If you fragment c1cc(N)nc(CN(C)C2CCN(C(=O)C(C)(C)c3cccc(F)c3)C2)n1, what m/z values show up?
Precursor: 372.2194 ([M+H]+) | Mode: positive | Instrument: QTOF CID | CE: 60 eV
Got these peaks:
strong (over 30%): 109.045; 137.077 | medium (5 to 30%): 96.056 | weak (up to 5%): 70.065; 83.030; 97.047; 123.066; 139.098
CCS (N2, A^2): 182.7
